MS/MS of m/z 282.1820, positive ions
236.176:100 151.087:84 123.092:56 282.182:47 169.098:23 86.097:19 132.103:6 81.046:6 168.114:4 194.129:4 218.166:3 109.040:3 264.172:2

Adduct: [M+H]+
Formula: C14H23N3O3
Fragments: 236.176 C13H22N3O+, 194.129 C10H16N3O+, 168.114 C8H14N3O+, 151.087 C8H11N2O+, 132.103 C6H14NO2+, 123.092 C7H11N2+, 86.097 C5H12N+, 81.046 C4H5N2+
Smiles: CCC(C)C(NC(=O)Cc1ccn(C(C)C)n1)C(=O)O
Instrument: Bruker timsTOF Pro 2
Collision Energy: 20 eV
Ccs: 171.7
